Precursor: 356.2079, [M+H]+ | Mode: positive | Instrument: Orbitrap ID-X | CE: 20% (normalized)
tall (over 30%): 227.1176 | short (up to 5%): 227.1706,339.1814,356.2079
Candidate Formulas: C15H30FNO7 (0.0 ppm), C19H25N5O2 (-0.6 ppm), C11H27ClFN9O (-1.4 ppm), C16H31F2NO3S (+3.8 ppm); 15 CHNOPSFCl formulas within 5 ppm
Formula: C19H25N5O2
Fragments: 227.1176 C14H15N2O+
Smiles: CC(C)(C)c1nn(-c2ccccc2)cc1C(=O)NC1CCN(C(N)=O)C1
